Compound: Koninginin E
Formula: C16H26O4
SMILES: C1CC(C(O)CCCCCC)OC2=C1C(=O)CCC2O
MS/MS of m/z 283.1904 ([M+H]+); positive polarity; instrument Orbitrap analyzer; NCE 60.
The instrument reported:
41.0385:670[C3H5+] 43.0542:944[C3H7+] 55.0177:735[C3H3O+] 55.0541:321[C4H7+] 57.0697:506[C4H9+] 67.0540:455[C5H7+] 69.0696:152[C5H9+] 79.0540:999[C6H7+] 81.0696:488[C6H9+] 91.0540:540[C7H7+] 93.0696:360[C7H9+] 95.0489:481[C6H7O+] 97.0646:168[C6H9O+] 105.0696:188[C8H9+] 107.0489:229[C7H7O+] 107.0853:160[C8H11+] 109.0645:221[C7H9O+] 117.0698:191[C9H9+] 125.0595:466[C7H9O2+] 153.0909:336[C9H13O2+]
